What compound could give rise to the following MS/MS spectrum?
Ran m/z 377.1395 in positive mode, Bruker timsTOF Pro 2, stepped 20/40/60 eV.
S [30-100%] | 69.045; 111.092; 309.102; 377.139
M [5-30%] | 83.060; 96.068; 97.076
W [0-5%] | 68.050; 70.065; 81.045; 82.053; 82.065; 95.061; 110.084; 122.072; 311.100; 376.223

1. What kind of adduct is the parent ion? [M+H]+
2. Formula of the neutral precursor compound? C16H20N6O3S
3. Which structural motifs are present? tertiary amine; sulfonamide; pyridine; piperazine; imidazole
4. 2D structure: CCN1CCN(S(=O)(=O)c2cnc3onc(C)c3c2)CC1c1ncc[nH]1
